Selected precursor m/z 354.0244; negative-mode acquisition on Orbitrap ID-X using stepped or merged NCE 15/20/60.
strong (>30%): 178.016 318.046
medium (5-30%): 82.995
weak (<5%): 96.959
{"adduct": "[M+Cl]-", "formula": "C15H14ClN3OS", "neutral_losses": "ClH (hydrogen chloride) to 318.046", "smiles": "OC(CCNc1ncnc2ccc(Cl)cc12)c1ccsc1"}
